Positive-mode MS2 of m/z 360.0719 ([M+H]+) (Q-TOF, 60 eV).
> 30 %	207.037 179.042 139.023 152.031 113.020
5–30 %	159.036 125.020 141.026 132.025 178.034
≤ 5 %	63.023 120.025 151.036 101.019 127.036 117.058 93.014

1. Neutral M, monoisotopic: 359.0637
2. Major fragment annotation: 179.042 C9H5F2N2+, 178.034 C9H4F2N2+, 159.036 C9H4FN2+, 113.020 C6H3F2+
3. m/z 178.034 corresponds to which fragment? C9H4F2N2+
4. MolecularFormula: C18H12ClF2N3O
5. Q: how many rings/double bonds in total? 13
6. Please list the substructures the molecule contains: amide; benzene ring; pyrazole; aryl fluoride; aryl chloride
7. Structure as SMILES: O=C(c1ccn(-c2c(F)cccc2F)n1)N1CCc2c(Cl)cccc21
